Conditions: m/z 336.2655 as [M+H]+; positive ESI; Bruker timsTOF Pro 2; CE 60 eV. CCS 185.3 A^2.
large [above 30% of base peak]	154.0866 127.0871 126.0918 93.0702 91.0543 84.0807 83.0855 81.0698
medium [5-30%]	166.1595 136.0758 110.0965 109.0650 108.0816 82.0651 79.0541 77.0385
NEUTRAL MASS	335.2573
FORMULA	C19H33N3O2
FRAGMENTS	126.0918 C7H12NO+; 84.0807 C5H10N+; 83.0855 C6H11+
DIAGNOSTIC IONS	84.0807 = tetrahydropyridinium (piperidine type)
SMILES	O=C(NC1CCN(C2CCCCC2)CC1)N1CCC2CCC(O)C21
